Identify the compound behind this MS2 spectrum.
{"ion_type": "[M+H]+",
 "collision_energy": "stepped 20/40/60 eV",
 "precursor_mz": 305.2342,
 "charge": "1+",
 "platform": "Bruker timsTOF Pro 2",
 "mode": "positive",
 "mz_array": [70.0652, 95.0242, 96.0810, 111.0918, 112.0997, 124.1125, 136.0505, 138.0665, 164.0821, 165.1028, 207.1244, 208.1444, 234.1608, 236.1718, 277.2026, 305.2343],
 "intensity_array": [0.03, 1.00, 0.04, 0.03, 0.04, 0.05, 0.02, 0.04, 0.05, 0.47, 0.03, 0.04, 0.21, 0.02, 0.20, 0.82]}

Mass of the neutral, [M+H]+ basis: 305.2342 - 1.0073 = 304.2269 Da
There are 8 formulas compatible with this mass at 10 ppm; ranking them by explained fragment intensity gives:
C17H28N4O +2.0 ppm, 99%
C17H36S2 +3.6 ppm, 10%
C14H29FN4O2 -1.7 ppm, 8%
C10H25FN10 +7.1 ppm, 8%
In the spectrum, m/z 95.0242 is attributed to C4H3N2O+ from C17H28N4O, which C17H36S2 cannot reproduce.
best_formula=C17H28N4O ppm_error=+2.0 rdbe=6
Working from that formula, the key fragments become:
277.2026 C15H25N4O+, loss of ethylene (C2H4)
234.1608 C13H20N3O+, loss of pyrrolidine (C4H9N)
208.1444 C11H18N3O+, loss of C6H11N
165.1028 C9H13N2O+, loss of C8H16N2
164.0821 C8H10N3O+, loss of C9H19N
138.0665 C6H8N3O+, loss of C11H21N
124.1125 C8H14N+, loss of C9H15N3O
96.0810 C6H10N+, loss of C11H19N3O
95.0242 C4H3N2O+, loss of C13H26N2
Putative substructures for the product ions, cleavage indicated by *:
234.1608 *C1CCN(C(=O)c2ccn(C(CC)CC)n2)C1
165.1028 *C(=O)c1ccn(C(CC)CC)n1
164.0821 *C1CCN(C(=O)c2ccn(*)n2)C1
124.1125 *CCC(C*)N1CCCC1
ID: CCC(CC)n1ccc(C(=O)N2CCC(N3CCCC3)C2)n1  FORMULA: C17H28N4O
